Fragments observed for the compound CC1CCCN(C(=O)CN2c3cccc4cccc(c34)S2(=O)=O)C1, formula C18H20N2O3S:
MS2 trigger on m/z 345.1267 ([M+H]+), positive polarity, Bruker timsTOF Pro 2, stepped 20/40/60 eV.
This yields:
strong (>30%): 345.127 [C18H21N2O3S+] 218.028 [C11H8NO2S+] 154.066 [C11H8N+] 127.055 [C10H7+]
medium (5-30%): 220.025 173.030 [C10H7NS+] 172.022 [C10H6NS+]
weak (<5%): 112.113 [C7H14N+]
